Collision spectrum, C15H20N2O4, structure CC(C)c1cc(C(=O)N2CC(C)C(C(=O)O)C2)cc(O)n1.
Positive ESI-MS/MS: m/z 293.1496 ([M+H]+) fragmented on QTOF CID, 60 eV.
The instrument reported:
INTENSE [over 30%] at m/z 77.039 91.055 122.061 137.084.
MODERATE [5 to 30%] at m/z 67.054 79.054 82.065 92.050 93.058 93.071 94.065 104.050 116.050 117.057 118.066 120.045 121.051 148.040 150.055 277.119.
CCS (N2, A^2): 173.2
